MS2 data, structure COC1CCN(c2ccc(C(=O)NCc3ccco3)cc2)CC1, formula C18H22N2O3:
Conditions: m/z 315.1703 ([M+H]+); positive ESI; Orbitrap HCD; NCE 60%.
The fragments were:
45.0335:35 [C2H5O+]; 53.0386:50 [C4H5+]; 55.0542:71 [C4H7+]; 73.0647:95 [C4H9O+]; 81.0333:999 [C5H5O+]; 132.0443:605 [C8H6NO+]; 132.0807:33 [C9H10N+]; 149.0709:97 [C8H9N2O+]; 161.0709:191 [C9H9N2O+]; 218.1176:188 [C13H16NO2+]; 229.0973:615 [C13H13N2O2+]; 315.1704:41 [C18H23N2O3+]
